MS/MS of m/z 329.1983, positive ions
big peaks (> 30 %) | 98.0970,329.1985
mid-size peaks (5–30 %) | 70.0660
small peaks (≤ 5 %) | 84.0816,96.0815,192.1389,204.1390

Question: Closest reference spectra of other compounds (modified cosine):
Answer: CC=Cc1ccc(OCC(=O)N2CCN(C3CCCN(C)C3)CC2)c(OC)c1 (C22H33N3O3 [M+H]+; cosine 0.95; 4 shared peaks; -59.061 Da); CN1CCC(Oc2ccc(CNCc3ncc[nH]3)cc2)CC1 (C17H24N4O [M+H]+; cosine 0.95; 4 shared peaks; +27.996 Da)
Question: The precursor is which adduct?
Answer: [M+H]+
Question: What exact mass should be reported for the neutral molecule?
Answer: 328.1899
Question: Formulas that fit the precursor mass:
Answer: C13H27F3N4S (+0.5 ppm), C16H29N2O3P (-1.7 ppm), C17H29ClN2O2 (-2.2 ppm), C18H24N4O2 (+3.3 ppm), C15H28N4O2S (-6.9 ppm); 27 CHNOPSFCl formulas within 10 ppm
Question: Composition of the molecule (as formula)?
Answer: C18H24N4O2
Question: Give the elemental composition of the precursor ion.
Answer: C18H25N4O2+
Question: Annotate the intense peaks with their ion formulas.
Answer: 98.0970 C6H12N+; 70.0660 C4H8N+
Question: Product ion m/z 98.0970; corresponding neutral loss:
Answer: C12H13N3O2
Question: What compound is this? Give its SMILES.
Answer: CN1CCC(Oc2ccc(CNC(=O)c3ccnn3C)cc2)CC1
Question: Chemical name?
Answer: 1-methyl-N-({4-[(1-methylpiperidin-4-yl)oxy]phenyl}methyl)-1H-pyrazole-5-carboxamide
Question: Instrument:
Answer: Bruker timsTOF Pro 2
Question: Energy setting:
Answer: stepped 20/40/60 eV
Question: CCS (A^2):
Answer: 196.7
